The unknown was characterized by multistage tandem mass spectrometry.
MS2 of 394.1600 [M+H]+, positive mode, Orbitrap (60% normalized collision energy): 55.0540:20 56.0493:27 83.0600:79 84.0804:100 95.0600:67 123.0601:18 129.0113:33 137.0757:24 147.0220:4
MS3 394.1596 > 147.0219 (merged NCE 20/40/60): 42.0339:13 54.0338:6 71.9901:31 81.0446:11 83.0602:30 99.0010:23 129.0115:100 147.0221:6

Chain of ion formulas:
C19H25FN3O3S+ -(C15H18FNO)-> C4H7N2O2S+
formula: C19H24FN3O3S
smiles: Cc1cc(CCC(=O)N2CCC(S(=O)(=O)c3nccn3C)CC2)ccc1F
